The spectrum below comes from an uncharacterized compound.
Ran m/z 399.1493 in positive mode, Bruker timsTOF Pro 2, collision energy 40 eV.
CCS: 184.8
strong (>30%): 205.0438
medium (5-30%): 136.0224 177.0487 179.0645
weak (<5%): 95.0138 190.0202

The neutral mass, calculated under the [M+H]+ assumption, is 399.1493 - 1.0073 = 398.1420 Da.
Mass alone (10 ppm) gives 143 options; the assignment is C20H22N4O3S, error +1.9 ppm, RDBE 12.
Diagnostic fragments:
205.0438 C10H9N2OS+, loss of C10H14N2O2
179.0645 C9H11N2S+, loss of C11H12N2O3
177.0487 C9H9N2S+, loss of C11H14N2O3
Taken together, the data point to Cc1nc(-c2cc(C(=O)NC3CCN(C(=O)c4ccco4)CC3)n(C)c2)cs1 (C20H22N4O3S).
